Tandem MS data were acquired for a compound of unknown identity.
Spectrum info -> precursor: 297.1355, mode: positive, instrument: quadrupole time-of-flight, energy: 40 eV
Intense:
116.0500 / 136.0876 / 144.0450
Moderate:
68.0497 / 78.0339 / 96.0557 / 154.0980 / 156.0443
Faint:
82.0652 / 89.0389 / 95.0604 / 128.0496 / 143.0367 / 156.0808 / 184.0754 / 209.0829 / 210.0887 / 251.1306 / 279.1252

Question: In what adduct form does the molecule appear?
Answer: [M+H]+
Question: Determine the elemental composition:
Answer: C16H16N4O2
Question: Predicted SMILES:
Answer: c12cccc(C(=O)OCc3nnc(C)n3C3CC3)c1[nH]cc2
